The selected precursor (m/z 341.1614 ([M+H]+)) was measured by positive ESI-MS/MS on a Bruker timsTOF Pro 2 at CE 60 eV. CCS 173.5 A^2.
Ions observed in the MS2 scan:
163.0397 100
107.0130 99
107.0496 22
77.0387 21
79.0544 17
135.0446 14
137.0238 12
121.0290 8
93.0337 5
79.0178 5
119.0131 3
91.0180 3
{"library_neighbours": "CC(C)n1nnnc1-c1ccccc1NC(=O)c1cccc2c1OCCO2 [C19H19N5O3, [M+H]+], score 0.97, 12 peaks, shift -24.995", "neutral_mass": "340.1535", "formula": "C18H20N4O3", "smiles": "C1CN(C(=O)c2cccc3c2OCCO3)CCC1Nc1cccnn1"}
